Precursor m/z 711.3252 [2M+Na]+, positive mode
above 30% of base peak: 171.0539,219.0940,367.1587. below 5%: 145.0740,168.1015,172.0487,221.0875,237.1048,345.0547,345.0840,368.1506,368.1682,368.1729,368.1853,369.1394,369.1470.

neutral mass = 344.1671
formula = C18H24N4OS
groups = urea, pyridine, piperidine, thiazole
smiles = CCc1csc(C2CCCN(C(=O)NCc3ncccc3C)C2)n1
instrument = Bruker timsTOF Pro 2
collision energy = 60 eV
ccs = 266.0
